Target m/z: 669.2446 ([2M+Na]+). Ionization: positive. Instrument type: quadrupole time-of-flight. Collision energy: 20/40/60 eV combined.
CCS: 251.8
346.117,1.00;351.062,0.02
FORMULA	C18H17N3O3
FRAGMENTS	346.117 C18H17N3NaO3+
